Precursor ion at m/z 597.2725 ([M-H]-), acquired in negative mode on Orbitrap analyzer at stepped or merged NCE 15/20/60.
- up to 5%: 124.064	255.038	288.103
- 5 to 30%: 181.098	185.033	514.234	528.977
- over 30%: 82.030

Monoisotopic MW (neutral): 598.2803. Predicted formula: C31H39FN4O7. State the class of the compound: Carboxylic acid derivatives. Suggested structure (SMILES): CCOC(=O)C=CC(CC1CCNC1=O)NC(=O)C(CC(=O)C(NC(=O)c1cc(C)on1)C(C)C)Cc1ccc(F)cc1. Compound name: Rupintrivir.
